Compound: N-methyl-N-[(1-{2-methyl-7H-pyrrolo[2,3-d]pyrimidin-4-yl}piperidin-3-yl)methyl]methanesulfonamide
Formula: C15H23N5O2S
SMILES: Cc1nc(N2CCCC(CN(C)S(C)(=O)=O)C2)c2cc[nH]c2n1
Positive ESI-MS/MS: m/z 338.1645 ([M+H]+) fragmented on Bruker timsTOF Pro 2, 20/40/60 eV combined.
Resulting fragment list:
high, above 30% of base peak: 215.130,338.166 | mid, 5-30%: 133.064,161.084,162.091,175.099,187.099 | low, below 5%: 121.064,132.056,147.080,173.084,174.093,227.130
